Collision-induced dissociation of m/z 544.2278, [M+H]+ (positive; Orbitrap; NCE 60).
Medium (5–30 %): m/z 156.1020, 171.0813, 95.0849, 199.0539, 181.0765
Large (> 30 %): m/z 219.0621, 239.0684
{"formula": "C28H31F6NO3", "smiles": "C1C(C(=O)O)CC2CCC1N2C(C)c1ccc2ccc(OC3CCC(C(F)(F)F)CC3)c(C(F)(F)F)c2c1", "name": "Autotaxin modulator 1"}
